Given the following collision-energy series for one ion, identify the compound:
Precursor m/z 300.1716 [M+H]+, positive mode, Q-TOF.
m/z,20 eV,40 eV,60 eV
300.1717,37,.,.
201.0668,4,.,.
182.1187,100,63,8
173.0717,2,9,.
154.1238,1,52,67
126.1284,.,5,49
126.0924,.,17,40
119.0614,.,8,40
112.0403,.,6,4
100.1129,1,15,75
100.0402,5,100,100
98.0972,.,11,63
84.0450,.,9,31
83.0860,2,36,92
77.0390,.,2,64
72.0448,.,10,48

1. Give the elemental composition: C17H21N3O2
2. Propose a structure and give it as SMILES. CC1(C)CCN(C(=O)CCc2nc(-c3ccccc3)no2)C1
